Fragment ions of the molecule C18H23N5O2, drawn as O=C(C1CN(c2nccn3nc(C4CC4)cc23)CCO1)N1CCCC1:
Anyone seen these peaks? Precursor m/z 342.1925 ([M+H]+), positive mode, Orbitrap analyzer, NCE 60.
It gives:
68.0493 (4, C4H6N+), 119.0489 (5), 132.0556 (3, C7H6N3+), 134.0711 (13), 146.0711 (4, C8H8N3+), 173.0821 (2, C9H9N4+), 174.1026 (3), 176.0817 (2), 187.0977 (9, C10H11N4+), 199.0978 (11, C11H11N4+), 201.1135 (59, C11H13N4+), 213.1138 (2, C12H13N4+), 215.0928 (13, C11H11N4O+), 215.1291 (7, C12H15N4+), 243.1241 (100, C13H15N4O+)
